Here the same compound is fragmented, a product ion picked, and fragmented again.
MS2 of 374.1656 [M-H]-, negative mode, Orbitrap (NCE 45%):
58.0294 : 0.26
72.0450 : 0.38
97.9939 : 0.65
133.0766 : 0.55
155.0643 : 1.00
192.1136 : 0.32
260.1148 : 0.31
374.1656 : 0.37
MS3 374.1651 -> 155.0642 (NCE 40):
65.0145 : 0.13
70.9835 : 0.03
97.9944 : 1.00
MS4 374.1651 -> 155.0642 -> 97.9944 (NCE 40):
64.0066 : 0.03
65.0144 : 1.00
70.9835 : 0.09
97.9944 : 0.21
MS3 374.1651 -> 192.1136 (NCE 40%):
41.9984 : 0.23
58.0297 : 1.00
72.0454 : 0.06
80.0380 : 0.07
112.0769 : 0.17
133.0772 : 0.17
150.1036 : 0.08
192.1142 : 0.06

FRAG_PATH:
C18H24N5O2S- -(C11H13N3O2)-> C7H11N2S- -(C4H9)-> C3H2N2S-
C18H24N5O2S- -(C8H10N2OS)-> C10H14N3O-
- What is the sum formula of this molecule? C18H25N5O2S
- Can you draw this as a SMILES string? CC(=O)NCC1CCn2ncc(C(=O)Nc3ncc(C(C)(C)C)s3)c2C1
